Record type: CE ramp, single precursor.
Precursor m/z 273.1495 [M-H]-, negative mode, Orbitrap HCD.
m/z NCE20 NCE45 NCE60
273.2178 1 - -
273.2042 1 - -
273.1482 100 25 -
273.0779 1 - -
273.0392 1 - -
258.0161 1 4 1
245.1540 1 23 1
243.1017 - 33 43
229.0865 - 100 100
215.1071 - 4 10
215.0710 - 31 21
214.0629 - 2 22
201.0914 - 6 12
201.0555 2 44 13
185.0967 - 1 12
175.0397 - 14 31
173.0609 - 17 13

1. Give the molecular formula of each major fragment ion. 245.1540 C16H21O2-; 243.1017 C15H15O3-; 229.0865 C14H13O3-; 215.1071 C14H15O2-; 215.0710 C13H11O3-; 201.0914 C13H13O2-; 201.0555 C12H9O3-; 185.0967 C13H13O-
2. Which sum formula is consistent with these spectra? C17H22O3
3. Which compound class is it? Organic oxygen compounds > Organooxygen compounds > Carbonyl compounds
4. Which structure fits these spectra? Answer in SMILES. CCC(C)C=C(C)C=Cc1cc(O)c(C)c(O)c1C=O
